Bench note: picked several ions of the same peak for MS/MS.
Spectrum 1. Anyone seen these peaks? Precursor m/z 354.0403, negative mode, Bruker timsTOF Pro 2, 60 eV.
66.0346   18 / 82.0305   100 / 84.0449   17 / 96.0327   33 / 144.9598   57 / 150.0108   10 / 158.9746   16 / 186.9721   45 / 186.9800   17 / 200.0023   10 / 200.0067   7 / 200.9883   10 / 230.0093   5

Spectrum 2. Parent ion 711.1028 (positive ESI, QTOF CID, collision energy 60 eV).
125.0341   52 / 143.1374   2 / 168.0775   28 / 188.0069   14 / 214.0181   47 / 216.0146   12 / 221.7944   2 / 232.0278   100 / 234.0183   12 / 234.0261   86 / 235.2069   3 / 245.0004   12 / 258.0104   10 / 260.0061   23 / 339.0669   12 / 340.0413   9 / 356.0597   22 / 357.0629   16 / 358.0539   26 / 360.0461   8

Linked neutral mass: 355.0476 from 354.0403 as [M-H]-, 355.0478 from 711.1028 as [2M+H]+
Question: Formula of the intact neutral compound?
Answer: C15H15Cl2N3O3
Question: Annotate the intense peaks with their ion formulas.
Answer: from the [2M+H]+ precursor, 214.0181 C10H10Cl2N+, 168.0775 C7H10N3O2+
Question: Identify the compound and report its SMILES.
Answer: Cc1cc(NC(=O)N2CCOC(c3ccc(Cl)c(Cl)c3)C2)no1
